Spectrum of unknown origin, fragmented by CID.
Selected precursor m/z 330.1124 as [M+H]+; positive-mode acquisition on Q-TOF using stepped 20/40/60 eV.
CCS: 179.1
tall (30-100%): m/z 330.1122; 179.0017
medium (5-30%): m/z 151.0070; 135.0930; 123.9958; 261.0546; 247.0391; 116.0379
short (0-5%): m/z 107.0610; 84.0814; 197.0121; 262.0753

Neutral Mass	329.1043
Precursor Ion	C16H17ClN5O+
Fragments	262.0753 C13H13ClN3O+, 179.0017 C8H4ClN2O+, 151.0070 C7H4ClN2+, 107.0610 C6H7N2+, 84.0814 C5H10N+
Diagnostic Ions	84.0814 = tetrahydropyridinium (piperidine type)
Formula	C16H16ClN5O
Rdbe	11
Groups	amide; pyridine; piperidine; imidazole; pyrazole; aryl chloride
Smiles	O=C(c1cc2cc(Cl)ccn2n1)N1CCCCC1c1ncc[nH]1
